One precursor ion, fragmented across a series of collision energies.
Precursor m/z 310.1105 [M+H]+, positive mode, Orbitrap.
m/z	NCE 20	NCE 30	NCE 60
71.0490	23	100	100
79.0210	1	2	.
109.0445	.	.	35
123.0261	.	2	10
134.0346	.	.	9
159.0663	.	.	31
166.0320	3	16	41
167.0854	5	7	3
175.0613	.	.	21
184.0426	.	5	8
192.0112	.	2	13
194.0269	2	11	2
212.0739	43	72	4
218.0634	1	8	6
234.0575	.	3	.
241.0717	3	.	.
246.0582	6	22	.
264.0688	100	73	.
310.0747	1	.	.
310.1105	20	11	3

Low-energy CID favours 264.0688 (C13H14NO3S+), whereas high-energy CID favours 71.0490 (C4H7O+).
Candidate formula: C15H19NO4S. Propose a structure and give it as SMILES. CCOC(=O)c1c(NC(=O)C2CCCO2)sc2c1CCC2.
